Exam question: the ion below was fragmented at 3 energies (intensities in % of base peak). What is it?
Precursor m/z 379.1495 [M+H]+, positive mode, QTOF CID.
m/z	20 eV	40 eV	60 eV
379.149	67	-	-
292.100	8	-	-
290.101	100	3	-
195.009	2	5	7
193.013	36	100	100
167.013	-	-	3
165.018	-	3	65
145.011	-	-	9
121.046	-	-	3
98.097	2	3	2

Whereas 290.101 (C16H17FNOS+) is the most intense fragment under gentle conditions, 193.013 (C10H6FOS+) prevails under harsh ones.
fragments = 290.101 C16H17FNOS+; 193.013 C10H6FOS+; 165.018 C9H6FS+
formula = C19H23FN2O3S
smiles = c1ccc2sc(C(=O)N3CCCC(N(C)CC(=O)O)CC3)c(C)c2c1F
